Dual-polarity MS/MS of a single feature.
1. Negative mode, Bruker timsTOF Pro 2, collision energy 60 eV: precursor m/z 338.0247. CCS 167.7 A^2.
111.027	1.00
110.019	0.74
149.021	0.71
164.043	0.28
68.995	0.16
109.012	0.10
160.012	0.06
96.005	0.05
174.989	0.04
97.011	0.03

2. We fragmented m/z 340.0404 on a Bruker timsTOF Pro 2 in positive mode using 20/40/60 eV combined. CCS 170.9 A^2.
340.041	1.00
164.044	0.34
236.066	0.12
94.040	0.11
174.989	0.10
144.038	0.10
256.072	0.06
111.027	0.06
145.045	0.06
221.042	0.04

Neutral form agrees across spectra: 339.0320 from 338.0247 as [M-H]-, 339.0331 from 340.0404 as [M+H]+.
Based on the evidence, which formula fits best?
C11H12F3N3O2S2
Exercise: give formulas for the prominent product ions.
from the [M-H]- precursor, 174.989 C6H7O2S2-, 164.043 C5H5F3N3-, 111.027 C6H7S-, 109.012 C6H5S-, 68.995 CF3-
Identify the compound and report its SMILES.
c1(C)cc(S(=O)(=O)Nc2cn(C)nc2C(F)(F)F)c(C)s1
